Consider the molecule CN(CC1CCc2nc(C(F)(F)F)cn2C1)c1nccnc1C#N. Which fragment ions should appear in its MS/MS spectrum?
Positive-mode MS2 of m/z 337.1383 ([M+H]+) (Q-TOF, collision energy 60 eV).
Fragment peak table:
strong (>30%): 79.0290 [C4H3N2+] 106.0401 [C5H4N3+] 132.0432 [C6H4N4+] 147.0668 [C7H7N4+]
medium (5-30%): 93.0447 [C5H5N2+] 168.0491 183.0729 [C9H9F2N2+] 189.0634 [C8H8F3N2+]
